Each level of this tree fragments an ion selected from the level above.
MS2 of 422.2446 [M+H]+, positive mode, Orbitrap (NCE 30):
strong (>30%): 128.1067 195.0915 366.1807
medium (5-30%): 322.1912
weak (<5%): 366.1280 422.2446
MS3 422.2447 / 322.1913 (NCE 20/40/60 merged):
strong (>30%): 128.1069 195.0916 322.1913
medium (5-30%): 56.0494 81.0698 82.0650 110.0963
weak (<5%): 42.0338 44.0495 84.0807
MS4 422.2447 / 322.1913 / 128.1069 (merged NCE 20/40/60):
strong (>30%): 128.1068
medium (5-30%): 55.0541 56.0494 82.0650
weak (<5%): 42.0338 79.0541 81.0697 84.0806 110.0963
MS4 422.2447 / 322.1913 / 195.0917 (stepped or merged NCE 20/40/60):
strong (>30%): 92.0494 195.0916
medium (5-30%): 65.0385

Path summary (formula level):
C25H32N3O3+, minus C5H8O2 gives C20H24N3O+, minus C13H10N2 gives C7H14NO+
C25H32N3O3+, minus C5H8O2 gives C20H24N3O+, minus C7H13NO gives C13H11N2+
Question: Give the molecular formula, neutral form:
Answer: C25H31N3O3
Question: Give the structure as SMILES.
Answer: CC(C)(C)OC(=O)N1CCC(C(CO)n2c(-c3ccccc3)nc3ccccc32)CC1
